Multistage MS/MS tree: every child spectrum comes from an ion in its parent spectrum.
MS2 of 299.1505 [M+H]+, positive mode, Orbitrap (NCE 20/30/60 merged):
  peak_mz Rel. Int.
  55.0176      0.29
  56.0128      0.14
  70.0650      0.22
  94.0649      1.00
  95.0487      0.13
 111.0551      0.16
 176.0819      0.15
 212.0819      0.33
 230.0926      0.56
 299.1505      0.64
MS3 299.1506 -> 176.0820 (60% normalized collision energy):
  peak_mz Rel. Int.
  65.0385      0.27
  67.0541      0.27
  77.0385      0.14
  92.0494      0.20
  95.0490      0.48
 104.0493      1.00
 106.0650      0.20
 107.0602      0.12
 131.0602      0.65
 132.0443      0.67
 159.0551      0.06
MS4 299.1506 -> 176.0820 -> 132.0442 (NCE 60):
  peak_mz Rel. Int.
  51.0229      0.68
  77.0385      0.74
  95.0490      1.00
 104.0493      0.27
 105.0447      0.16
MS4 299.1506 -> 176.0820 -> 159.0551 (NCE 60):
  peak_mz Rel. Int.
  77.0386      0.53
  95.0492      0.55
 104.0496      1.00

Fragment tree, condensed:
C16H19N4O2+ -(C7H9NO)-> C9H10N3O+ -(CH4N2)-> C8H6NO+
C16H19N4O2+ -(C7H9NO)-> C9H10N3O+ -(H3N)-> C9H7N2O+
formula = C16H18N4O2
smiles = n1oc(C2CC23CCNC3)nc1CC(=O)Nc1ccccc1
name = 2-(5-{5-azaspiro[2.4]heptan-1-yl}-1,2,4-oxadiazol-3-yl)-N-phenylacetamide
